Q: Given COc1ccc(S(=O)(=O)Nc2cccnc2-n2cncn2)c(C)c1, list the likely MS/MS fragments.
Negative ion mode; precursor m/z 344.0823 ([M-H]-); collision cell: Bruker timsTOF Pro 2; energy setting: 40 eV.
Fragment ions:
68.025(4) "C2H2N3-"
158.047(26) "C7H4N5-"
158.061(11)
185.028(5) "C8H9O3S-"
196.064(44)
210.067(28)
223.061(11)
237.078(100)
250.073(2)
264.088(12)
264.094(4)
265.096(4)
329.058(2) "C14H11N5O3S-"
344.083(14) "C15H14N5O3S-"
Ion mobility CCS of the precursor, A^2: 176.2
